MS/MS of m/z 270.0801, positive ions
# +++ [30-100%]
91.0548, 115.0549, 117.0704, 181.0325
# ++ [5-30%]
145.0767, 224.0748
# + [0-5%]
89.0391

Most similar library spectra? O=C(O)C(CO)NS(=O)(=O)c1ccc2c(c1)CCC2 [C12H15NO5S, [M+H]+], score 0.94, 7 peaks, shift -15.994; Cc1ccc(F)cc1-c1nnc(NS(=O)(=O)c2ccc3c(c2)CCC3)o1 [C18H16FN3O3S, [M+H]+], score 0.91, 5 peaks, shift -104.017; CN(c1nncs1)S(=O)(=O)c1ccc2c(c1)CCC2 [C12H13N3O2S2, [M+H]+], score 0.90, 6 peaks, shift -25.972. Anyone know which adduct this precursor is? [M+H]+. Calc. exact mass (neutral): 269.0722. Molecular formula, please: C12H15NO4S. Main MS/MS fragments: 224.0748 C11H14NO2S+, 181.0325 C9H9O2S+, 117.0704 C9H9+, 115.0549 C9H7+, 91.0548 C7H7+. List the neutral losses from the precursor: CH2O2 (formic acid (or H2O + CO)) to 224.0748. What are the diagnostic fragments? 91.0548 = benzyl/tropylium. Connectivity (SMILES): OC(=O)CN(C)S(=O)(=O)c1ccc2c(c1)CCC2. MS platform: Bruker timsTOF Pro 2. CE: stepped 20/40/60 eV.
